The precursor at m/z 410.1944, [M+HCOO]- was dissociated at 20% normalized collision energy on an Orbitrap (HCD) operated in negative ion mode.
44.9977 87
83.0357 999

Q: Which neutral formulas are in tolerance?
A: C19H23N7O (-0.6 ppm), C21H26F3NO (-1.2 ppm), C16H32FN3OS2 (-2.4 ppm), C16H29F2N3O2S (+3.7 ppm); 20 CHNOPSFCl formulas within 5 ppm
Q: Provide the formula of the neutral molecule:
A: C19H23N7O
Q: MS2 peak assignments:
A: 83.0357 C2H3N4-
Q: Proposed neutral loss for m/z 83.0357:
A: C18H21N3O3
Q: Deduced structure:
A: Cc1nnnn1C(Cc1ccccc1)C(=O)NCc1cccc(N(C)C)n1
